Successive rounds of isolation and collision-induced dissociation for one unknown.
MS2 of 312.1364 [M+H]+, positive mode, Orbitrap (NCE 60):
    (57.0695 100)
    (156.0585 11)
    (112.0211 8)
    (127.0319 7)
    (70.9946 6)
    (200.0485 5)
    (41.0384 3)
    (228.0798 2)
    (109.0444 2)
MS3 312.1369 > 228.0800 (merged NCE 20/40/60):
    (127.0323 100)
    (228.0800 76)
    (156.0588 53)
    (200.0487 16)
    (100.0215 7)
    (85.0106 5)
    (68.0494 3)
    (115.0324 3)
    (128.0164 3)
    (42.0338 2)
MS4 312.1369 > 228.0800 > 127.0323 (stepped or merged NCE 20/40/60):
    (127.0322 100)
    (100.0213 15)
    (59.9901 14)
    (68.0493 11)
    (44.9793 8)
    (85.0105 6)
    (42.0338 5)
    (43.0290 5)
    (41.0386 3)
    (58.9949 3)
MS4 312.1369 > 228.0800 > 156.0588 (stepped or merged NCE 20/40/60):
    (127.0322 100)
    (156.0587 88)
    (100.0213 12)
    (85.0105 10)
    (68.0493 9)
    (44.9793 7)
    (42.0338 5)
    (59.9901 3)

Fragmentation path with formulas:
C14H22N3O3S+ -(C5H8O)-> C9H14N3O2S+ -(C4H7NO2)-> C5H7N2S+
C14H22N3O3S+ -(C5H8O)-> C9H14N3O2S+ -(C3H4O2)-> C6H10N3S+
- Chemical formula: C14H21N3O3S
- Elucidated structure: CCOC(=O)N1CCc2nc(NC(=O)C(C)(C)C)sc2C1
